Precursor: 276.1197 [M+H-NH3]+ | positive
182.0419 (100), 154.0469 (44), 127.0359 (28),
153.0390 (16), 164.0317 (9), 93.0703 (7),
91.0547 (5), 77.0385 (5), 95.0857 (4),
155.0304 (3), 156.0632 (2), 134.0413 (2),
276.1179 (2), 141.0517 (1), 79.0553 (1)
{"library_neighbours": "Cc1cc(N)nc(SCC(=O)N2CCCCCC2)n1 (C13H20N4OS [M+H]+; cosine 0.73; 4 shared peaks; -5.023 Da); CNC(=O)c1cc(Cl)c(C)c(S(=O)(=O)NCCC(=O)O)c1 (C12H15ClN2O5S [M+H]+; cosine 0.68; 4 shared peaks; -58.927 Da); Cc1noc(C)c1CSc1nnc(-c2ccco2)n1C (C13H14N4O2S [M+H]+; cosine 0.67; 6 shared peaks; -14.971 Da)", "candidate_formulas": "C16H18F2N2O (+0.9 ppm), C14H23F2O2P (-4.8 ppm), C12H25N2O2PS (+5.3 ppm); 23 CHNOPSFCl formulas within 10 ppm", "formula": "C16H18F2N2O", "smiles": "C1C(N)C2CC(C(=O)N3Cc4cc(F)c(F)cc4C3)CC12", "instrument": "Bruker timsTOF Pro 2", "collision_energy": "40 eV", "ccs": "158.6"}
